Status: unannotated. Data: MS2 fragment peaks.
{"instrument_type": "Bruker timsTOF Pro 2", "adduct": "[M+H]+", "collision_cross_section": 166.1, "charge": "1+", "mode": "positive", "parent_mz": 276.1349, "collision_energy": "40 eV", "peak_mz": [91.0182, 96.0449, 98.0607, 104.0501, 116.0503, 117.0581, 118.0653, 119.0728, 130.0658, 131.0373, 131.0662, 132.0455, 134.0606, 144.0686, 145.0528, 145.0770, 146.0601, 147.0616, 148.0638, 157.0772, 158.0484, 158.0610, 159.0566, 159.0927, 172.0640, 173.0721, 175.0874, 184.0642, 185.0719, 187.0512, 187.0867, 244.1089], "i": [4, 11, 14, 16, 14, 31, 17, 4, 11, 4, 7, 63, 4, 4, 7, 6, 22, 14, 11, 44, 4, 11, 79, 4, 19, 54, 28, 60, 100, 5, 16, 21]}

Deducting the [M+H]+ adduct from the precursor gives 276.1349 - 1.0073 = 275.1276 Da.
Within 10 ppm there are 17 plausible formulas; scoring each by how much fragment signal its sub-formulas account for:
C14H17N3O3 +2.3 ppm, 97%
C9H18ClN7O +5.4 ppm, 49%
C8H18N7O2P +6.0 ppm, 86%
Most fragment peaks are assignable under C14H17N3O3, so it is kept (+2.3 ppm, RDBE 8).
Subformula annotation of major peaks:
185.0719 C11H9N2O+, loss of C3H9NO2
184.0642 C11H8N2O+, loss of C3H10NO2
173.0721 C10H9N2O+, loss of C4H9NO2
159.0566 C9H7N2O+, loss of C5H11NO2
132.0455 C8H6NO+, loss of C6H12N2O2
The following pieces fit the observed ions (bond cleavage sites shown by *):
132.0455 *Cc1nc2cc(*)ccc2o1
These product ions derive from COCc1nc2cc(NC3CCN(C)C3=O)ccc2o1, molecular formula C14H17N3O3.
